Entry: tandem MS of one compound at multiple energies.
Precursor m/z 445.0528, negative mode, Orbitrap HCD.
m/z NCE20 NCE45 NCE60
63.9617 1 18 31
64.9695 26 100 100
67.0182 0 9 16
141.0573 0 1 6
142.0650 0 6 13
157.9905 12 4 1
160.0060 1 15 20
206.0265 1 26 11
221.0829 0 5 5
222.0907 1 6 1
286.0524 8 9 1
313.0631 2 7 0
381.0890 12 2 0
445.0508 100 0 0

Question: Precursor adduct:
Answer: [M-H]-
Question: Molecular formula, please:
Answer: C20H18N2O6S2
Question: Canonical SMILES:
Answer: O=S(=O)(NCc1ccco1)c1cccc2c(S(=O)(=O)NCc3ccco3)cccc12
